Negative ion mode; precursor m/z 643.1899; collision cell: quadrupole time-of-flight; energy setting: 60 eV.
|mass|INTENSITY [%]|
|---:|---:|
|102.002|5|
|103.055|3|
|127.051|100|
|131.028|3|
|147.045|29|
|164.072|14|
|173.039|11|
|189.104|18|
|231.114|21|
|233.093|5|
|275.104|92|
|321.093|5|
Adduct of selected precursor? [2M-H]-
Best-fit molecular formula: C15H18N2O4S
Output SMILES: C(C(=O)O)C(NC(=O)C1CSCN1C(C)=O)c1ccccc1
